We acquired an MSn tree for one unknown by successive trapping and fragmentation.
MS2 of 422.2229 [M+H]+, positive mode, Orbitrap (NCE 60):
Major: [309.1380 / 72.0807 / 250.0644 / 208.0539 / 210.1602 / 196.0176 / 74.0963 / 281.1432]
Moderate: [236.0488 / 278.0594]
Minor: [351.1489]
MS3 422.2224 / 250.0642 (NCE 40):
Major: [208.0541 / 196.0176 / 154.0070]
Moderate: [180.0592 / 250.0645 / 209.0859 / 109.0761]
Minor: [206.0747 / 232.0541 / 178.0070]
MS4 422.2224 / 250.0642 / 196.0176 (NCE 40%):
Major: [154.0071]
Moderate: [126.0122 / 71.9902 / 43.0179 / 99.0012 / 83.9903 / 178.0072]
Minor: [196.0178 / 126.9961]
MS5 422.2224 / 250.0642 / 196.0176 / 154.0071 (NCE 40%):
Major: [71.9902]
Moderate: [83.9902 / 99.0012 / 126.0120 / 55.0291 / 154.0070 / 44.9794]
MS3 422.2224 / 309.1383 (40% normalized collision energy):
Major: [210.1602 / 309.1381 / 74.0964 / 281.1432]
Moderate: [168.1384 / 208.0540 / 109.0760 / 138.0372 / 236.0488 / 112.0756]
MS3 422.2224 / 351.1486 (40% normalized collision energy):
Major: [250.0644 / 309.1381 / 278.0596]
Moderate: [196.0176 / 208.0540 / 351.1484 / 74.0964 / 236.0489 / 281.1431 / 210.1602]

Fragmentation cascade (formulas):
C20H32N5O3S+, minus C9H20N2O gives C11H12N3O2S+, minus C4H6 gives C7H6N3O2S+, minus C2H2O gives C5H4N3OS+
C20H32N5O3S+, minus C6H11NO gives C14H21N4O2S+
C20H32N5O3S+, minus C4H9N gives C16H23N4O3S+
{"formula": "C20H31N5O3S", "class": "Organonitrogen compounds / N-arylamides", "smiles": "CCCCNC(=O)C1CCN(c2nc(NC(C)=O)c(C(=O)N3CCCC3)s2)CC1", "name": "N-BUTYL-1-[4-ACETAMIDO-5-(PYRROLIDINE-1-CARBONYL)-1,3-THIAZOL-2-YL]PIPERIDINE-4-CARBOXAMIDE"}
